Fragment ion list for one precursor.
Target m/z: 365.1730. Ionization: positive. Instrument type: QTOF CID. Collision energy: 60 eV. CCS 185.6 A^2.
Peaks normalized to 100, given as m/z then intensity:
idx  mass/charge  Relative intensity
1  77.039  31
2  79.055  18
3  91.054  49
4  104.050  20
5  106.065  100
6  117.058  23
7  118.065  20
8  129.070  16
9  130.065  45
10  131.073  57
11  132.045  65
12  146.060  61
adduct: [M+H]+
formula: C19H20N6O2
smiles: Cc1cc(C)n2nc(C(=O)NCc3cccc(NC(=O)C4CC4)c3)nc2n1
name: N-[(3-cyclopropaneamidophenyl)methyl]-5,7-dimethyl-[1,2,4]triazolo[1,5-a]pyrimidine-2-carboxamide
